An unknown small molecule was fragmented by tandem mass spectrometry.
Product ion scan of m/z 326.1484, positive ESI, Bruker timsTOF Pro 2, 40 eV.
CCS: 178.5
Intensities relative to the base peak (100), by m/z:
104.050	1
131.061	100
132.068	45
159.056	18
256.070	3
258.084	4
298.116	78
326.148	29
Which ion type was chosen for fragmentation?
[M+H]+
Q: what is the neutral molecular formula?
C16H18F3N3O
Give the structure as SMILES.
O=C(Cc1c[nH]c2ncccc12)N(CC1CCC1)CC(F)(F)F
